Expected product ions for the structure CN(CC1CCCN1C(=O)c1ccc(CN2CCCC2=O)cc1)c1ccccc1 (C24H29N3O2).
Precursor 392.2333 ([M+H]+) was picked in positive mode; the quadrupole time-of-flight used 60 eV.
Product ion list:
Abundant [>30%]: 174.092 [C11H12NO+], 202.087 [C12H12NO2+]
Less abundant [5-30%]: 89.039 [C7H5+], 91.055 [C7H7+], 105.034 [C7H5O+], 285.161 [C17H21N2O2+]
Low abundance [<5%]: 98.061 [C5H8NO+], 129.070 [C10H9+], 130.066 [C9H8N+], 132.082 [C9H10N+], 146.061 [C9H8NO+], 146.097 [C10H12N+], 201.115 [C13H15NO+]
Collision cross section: 207.5
